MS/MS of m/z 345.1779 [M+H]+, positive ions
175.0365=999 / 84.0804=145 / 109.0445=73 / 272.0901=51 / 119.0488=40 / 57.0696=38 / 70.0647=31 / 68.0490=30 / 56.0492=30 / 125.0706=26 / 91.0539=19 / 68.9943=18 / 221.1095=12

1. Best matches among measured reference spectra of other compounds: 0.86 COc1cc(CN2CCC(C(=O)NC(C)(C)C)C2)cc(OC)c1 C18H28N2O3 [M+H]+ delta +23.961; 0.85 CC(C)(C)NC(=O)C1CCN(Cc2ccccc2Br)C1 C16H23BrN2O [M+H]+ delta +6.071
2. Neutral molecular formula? C17H23F3N2O2
3. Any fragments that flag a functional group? 70.0647 = pyrrolinium (proline/pyrrolidine immonium), 57.0696 = butyl cation
4. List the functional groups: amide; tertiary amine; benzene ring; pyrrolidine; trifluoromethyl
5. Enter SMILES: CC(C)(C)NC(=O)C1CCN(Cc2ccc(OC(F)(F)F)cc2)C1
6. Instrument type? Orbitrap ID-X
7. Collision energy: NCE 60
